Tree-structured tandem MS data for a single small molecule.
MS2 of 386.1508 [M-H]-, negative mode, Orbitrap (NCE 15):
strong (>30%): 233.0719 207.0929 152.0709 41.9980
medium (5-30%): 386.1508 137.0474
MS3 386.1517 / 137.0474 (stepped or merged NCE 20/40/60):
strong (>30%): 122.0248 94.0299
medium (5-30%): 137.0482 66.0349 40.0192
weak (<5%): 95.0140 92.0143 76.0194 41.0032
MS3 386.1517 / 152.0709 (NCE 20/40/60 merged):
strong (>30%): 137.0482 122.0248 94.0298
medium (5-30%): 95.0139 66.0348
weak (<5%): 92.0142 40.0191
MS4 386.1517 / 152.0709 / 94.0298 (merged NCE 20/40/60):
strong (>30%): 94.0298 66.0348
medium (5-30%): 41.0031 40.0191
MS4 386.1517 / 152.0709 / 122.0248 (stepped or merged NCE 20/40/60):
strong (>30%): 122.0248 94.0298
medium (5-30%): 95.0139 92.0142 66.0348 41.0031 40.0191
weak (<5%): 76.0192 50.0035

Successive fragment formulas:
C20H21FN3O4-, minus C13H14FN2O2 gives C7H7NO2-
C20H21FN3O4-, minus C12H11FN2O2 gives C8H10NO2-, minus C3H6O gives C5H4NO-
C20H21FN3O4-, minus C12H11FN2O2 gives C8H10NO2-, minus C2H6 gives C6H4NO2-
FORMULA: C20H22FN3O4
SMILES: O=C(NCC1CC(=O)N(c2ccc(F)cc2)C1)Nc1cccc(OC)c1OC
